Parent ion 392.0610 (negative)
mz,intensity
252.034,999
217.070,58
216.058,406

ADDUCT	[M-H]-
FORMULA	C21H13ClFN3O2
SMILES	O=C(Nc1ccc(Cl)cc1-c1nc2ccccc2nc1O)c1ccccc1F
INSTRUMENT	Bruker timsTOF Pro 2
COLLISION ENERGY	60 eV
CCS	190.7
